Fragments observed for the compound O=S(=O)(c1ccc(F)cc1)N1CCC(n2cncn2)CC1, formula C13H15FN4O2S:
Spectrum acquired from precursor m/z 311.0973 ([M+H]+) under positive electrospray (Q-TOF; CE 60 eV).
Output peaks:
70.040 (rel. 6), 74.015 (rel. 6), 75.023 (rel. 15), 82.065 (rel. 2), 95.029 (rel. 100), 123.035 (rel. 3), 158.992 (rel. 2)
CCS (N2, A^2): 165.3
